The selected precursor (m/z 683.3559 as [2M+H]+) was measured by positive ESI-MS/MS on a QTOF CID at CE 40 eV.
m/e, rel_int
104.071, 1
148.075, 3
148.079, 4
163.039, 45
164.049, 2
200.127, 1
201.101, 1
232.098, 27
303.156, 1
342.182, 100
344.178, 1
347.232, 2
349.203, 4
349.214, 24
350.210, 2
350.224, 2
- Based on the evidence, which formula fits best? C19H23N3O3
- Annotated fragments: 342.182 C19H24N3O3+, 232.098 C13H14NO3+, 163.039 C9H7O3+
- Give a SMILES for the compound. n1c(C)c(C2CCCN2C(=O)c2cccc3c2OCCO3)c(C)n1C
